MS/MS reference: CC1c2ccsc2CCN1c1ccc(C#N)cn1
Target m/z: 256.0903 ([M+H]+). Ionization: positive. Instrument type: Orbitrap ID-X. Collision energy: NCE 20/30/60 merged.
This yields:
137.0416 (100)(C8H9S+) 132.0553 (96)(C7H6N3+) 256.0903 (45)(C14H14N3S+) 111.0259 (44)(C6H7S+) 105.0443 (20)(C6H5N2+) 97.0103 (19)(C5H5S+) 125.0416 (10)(C7H9S+) 67.0539 (7) 103.0539 (6) 58.9947 (6) 95.0488 (6) 120.0553 (4)(C6H6N3+) 44.9792 (4) 103.0287 (4)(C6H3N2+) 91.0539 (3) 135.0260 (3)(C8H7S+) 104.0617 (2)
